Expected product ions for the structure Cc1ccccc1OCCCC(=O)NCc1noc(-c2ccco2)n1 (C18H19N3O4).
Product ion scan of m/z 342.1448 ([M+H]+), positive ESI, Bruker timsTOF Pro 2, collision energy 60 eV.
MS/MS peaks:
77.0387 19 C6H5+
91.0417 22
91.0546 62 C7H7+
94.0290 25 C5H4NO+
95.0129 100 C5H3O2+
98.0603 69 C5H8NO+
119.0368 32
121.0652 51 C8H9O+
Ion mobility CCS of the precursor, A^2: 181.1
